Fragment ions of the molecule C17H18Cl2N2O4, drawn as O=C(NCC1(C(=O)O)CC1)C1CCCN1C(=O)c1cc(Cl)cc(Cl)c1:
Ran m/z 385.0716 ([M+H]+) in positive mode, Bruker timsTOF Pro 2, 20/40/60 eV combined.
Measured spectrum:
strong (>30%): 172.9559 [C7H3Cl2O+] 242.0137 [C11H10Cl2NO+]
medium (5-30%): 144.9609 [C6H3Cl2+] 270.0084 [C12H10Cl2NO2+]
